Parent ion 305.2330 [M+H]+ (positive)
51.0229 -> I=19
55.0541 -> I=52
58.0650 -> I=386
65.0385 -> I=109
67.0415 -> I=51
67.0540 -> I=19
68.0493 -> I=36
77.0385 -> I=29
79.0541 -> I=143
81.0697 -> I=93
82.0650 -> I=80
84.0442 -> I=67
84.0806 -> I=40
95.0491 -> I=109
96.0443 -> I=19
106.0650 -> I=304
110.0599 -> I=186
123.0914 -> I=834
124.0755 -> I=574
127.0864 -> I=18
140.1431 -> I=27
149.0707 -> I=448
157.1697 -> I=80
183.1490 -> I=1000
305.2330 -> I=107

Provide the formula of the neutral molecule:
C17H28N4O
Write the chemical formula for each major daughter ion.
183.1490 C10H19N2O+, 124.0755 C7H10NO+, 123.0914 C7H11N2+
Give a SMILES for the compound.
Cc1cccnc1CNC(=O)NC1CC(C)(C)NC(C)(C)C1
MS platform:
Orbitrap ID-X, MSn scans merged into one pseudo-MS2
Which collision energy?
NCE 20/30/40/60 merged
